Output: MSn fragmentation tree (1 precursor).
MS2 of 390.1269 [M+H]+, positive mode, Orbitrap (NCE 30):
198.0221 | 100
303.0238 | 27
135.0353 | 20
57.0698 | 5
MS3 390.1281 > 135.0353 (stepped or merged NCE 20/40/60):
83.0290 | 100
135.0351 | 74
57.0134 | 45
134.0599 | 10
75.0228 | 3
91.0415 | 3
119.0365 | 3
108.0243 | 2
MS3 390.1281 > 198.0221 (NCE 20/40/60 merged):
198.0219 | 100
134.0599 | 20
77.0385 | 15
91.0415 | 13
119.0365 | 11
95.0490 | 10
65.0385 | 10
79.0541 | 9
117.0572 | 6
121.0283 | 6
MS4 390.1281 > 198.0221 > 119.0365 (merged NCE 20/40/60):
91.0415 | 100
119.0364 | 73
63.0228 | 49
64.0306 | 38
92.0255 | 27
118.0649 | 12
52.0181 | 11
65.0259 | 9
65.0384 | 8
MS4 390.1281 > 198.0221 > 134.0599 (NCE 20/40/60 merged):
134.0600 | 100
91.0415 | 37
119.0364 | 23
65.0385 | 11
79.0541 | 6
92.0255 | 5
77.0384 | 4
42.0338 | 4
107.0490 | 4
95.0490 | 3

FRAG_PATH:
C19H21FN3O3S+ -(C12H17NO3S)-> C7H4FN2+
{"formula": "C19H20FN3O3S", "smiles": "CCCCN(C)S(=O)(=O)c1ccccc1-c1nc(-c2ccc(F)cc2)no1", "name": "N-BUTYL-2-[3-(4-FLUOROPHENYL)-1,2,4-OXADIAZOL-5-YL]-N-METHYLBENZENE-1-SULFONAMIDE"}
